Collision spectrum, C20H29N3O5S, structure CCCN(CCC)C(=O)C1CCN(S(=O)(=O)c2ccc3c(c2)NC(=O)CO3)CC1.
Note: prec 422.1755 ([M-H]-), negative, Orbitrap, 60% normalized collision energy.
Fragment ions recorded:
64.9696 6
117.0213 11
119.0370 24
122.0241 8
133.0162 13
135.0318 63
146.0239 16
147.0318 100
150.0189 8
180.9829 8
182.9986 36
394.1797 15
